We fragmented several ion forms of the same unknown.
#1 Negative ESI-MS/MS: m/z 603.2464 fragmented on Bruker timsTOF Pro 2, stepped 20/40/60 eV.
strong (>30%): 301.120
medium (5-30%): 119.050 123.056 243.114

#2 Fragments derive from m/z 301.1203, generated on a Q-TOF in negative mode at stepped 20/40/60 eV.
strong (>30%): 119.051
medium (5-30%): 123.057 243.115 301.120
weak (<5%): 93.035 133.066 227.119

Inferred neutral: 302.1268 from 603.2464 as [2M-H]-, 302.1276 from 301.1203 as [M-H]-
1. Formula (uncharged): C16H18N2O4
2. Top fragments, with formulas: from the [M-H]- precursor, 243.115 C14H15N2O2-; 123.057 C6H7N2O-; 119.051 C8H7O-
3. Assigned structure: CC(NC(=O)c1cccn1C)c1ccc(OCC(=O)O)cc1
